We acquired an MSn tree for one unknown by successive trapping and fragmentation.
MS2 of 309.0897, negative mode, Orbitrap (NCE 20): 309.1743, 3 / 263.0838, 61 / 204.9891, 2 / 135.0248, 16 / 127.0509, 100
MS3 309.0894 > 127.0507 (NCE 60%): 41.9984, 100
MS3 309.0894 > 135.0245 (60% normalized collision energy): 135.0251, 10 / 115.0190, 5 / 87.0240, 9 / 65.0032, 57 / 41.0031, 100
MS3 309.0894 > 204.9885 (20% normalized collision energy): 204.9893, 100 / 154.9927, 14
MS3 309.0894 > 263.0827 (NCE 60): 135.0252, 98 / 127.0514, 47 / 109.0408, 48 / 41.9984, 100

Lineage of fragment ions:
C14H14FN2O5- -(C9H7FO3)-> C5H7N2O2-
C14H14FN2O5- -(CH2O2)-> C13H12FN2O3-
ADDUCT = [M+HCOO]-
FORMULA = C13H13FN2O3
SMILES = O=C1CCC(NC(=O)Cc2ccc(F)cc2)C(=O)N1
